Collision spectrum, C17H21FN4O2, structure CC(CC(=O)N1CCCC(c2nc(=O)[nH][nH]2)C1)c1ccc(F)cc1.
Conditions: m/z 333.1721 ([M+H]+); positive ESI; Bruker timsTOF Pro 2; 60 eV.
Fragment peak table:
70.0660 6
73.0071 6
77.0397 17
98.0342 11
103.0553 73
109.0462 9
123.0609 75
138.0657 6
140.0817 100
141.0893 6
152.0830 9
